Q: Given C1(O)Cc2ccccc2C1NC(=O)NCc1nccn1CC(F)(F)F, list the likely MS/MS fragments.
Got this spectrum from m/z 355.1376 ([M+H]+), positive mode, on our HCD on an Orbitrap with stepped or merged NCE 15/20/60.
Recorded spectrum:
mz           Abundance    annotation
--------------------------------------
355.1373     5            C16H18F3N4O2+
337.1271     3            C16H16F3N4O+
223.0803     2            C7H10F3N4O+
206.0538     33           C7H7F3N3O+
180.0744     49           C6H9F3N3+
163.0478     100          C6H6F3N2+
150.0913     22           C9H12NO+
133.0648     12           C9H9O+
105.0696     4            C8H9+
54.0336      3            C3H4N+
